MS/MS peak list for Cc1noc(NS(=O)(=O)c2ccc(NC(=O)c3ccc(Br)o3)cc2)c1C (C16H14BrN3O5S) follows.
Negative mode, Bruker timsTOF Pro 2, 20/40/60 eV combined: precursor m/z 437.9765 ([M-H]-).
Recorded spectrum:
437.977 999 C16H13BrN3O5S-
78.918 408 Br-
263.967 238 C11H7BrNO2-
410.966 153
342.938 151 C11H8BrN2O4S-
197.003 122 C7H5N2O3S-
262.958 55
327.928 51 C11H7BrNO4S-
173.003 37 C5H5N2O3S-
CCS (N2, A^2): 208.2
